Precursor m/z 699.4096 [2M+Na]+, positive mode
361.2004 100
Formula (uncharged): C20H26N4O
Formula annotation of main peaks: 361.2004 C20H26N4NaO+
Instrument: Bruker timsTOF Pro 2
Which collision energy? 40 eV
CCS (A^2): 266.8
